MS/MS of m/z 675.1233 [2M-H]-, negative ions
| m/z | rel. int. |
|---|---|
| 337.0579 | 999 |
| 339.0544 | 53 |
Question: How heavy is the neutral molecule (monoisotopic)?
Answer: 338.0645
Question: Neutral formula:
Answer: C13H14ClF3N2O3
Question: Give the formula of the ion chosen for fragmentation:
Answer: C26H27Cl2F6N4O6-
Question: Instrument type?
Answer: Bruker timsTOF Pro 2
Question: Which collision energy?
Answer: 20 eV
Question: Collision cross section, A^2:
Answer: 242.3
